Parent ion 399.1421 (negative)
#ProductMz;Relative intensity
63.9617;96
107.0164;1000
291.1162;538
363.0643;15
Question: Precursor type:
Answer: [M-H]-
Question: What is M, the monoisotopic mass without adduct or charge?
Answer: 400.1490
Question: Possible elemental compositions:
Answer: C26H24O2S (-0.8 ppm), C18H28N2O4S2 (+0.8 ppm), C18H23ClF2N4O2 (+4.0 ppm), C16H25N4O6P (-4.5 ppm), C11H25FN8O3S2 (+4.7 ppm); 68 CHNOPSFCl formulas within 5 ppm
Question: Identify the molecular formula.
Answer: C18H28N2O4S2
Question: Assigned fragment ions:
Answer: 291.1162 C15H19N2O2S-
Question: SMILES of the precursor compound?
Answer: CCCS(=O)(=O)N1CCCc2cc(NS(=O)(=O)C3CCCCC3)ccc21
Question: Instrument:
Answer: Orbitrap ID-X
Question: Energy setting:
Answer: NCE 20
